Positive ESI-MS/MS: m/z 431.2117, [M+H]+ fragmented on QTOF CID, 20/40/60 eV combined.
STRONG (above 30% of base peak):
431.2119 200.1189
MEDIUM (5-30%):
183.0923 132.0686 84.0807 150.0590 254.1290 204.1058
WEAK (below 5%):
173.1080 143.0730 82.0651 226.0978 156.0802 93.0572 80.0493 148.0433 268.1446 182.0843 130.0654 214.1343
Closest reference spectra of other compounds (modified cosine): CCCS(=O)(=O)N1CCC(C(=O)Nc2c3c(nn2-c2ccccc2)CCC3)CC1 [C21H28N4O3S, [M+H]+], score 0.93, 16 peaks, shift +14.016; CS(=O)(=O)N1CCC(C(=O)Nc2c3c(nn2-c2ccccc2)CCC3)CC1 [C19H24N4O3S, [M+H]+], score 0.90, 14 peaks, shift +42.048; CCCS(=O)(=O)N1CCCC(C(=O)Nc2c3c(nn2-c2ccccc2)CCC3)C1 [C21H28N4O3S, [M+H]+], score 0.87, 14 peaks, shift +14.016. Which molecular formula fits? C22H30N4O3S. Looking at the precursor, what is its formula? C22H31N4O3S+. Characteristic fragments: 84.0807 = tetrahydropyridinium (piperidine type). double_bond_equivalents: 10. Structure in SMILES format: CCCCS(=O)(=O)N1CCC(C(=O)Nc2c3c(nn2-c2ccccc2)CCC3)CC1.
